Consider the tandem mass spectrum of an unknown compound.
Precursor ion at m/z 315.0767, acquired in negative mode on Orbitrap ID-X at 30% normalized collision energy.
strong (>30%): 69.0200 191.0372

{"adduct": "[M-H]-", "formula": "C14H13ClN6O", "smiles": "O=C(CCn1cnnn1)Nc1cc(-n2cccc2)ccc1Cl"}
